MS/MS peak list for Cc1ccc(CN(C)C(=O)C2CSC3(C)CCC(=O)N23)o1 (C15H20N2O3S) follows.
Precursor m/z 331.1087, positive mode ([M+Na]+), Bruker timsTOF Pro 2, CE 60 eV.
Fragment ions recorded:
peakList = [(93.0574, 24), (94.0660, 22), (95.0496, 100), (96.0818, 4), (101.0611, 3), (108.0813, 3), (112.1134, 6), (118.0665, 3), (119.0612, 4), (127.0350, 14), (128.0401, 14), (149.0383, 13), (159.0924, 17), (162.0126, 16), (169.0378, 4), (190.0053, 5)]
